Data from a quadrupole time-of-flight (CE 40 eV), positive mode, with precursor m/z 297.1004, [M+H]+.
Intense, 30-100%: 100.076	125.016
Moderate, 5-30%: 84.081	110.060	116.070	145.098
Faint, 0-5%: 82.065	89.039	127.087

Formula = C14H17ClN2O3
Smiles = NC(=O)C1(O)CCCN(C(=O)Cc2ccccc2Cl)C1
